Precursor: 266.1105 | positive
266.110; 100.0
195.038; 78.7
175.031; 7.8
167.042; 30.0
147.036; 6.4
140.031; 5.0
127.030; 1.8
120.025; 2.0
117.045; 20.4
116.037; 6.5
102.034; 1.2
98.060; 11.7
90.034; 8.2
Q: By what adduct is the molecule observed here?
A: [M+H]+
Q: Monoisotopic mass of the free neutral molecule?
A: 265.1027
Q: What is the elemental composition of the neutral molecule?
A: C13H13F2N3O
Q: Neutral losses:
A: C4H9N (pyrrolidine) to 195.038
Q: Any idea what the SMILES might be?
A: O=C(c1ccc2[nH]c(C(F)F)nc2c1)N1CCCC1
Q: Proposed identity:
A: 2-(difluoromethyl)-5-(pyrrolidine-1-carbonyl)-1H-1,3-benzodiazole
Q: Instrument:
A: Bruker timsTOF Pro 2
Q: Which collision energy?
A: stepped 20/40/60 eV
Q: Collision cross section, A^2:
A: 159.1
